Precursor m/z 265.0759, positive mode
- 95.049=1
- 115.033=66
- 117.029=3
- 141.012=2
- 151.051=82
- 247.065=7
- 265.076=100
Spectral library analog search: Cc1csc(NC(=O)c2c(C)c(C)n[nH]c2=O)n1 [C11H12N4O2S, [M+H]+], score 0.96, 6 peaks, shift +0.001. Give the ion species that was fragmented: [M+H]+. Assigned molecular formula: C11H12N4O2S. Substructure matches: amide, thiazole. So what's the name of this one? 5,6-dimethyl-N-(5-methyl-1,3-thiazol-2-yl)-3-oxo-2,3-dihydropyridazine-4-carboxamide. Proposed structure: c1(=O)[nH]nc(C)c(C)c1C(=O)Nc1ncc(C)s1. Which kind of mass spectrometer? Bruker timsTOF Pro 2. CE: 20 eV. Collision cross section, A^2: 153.5.
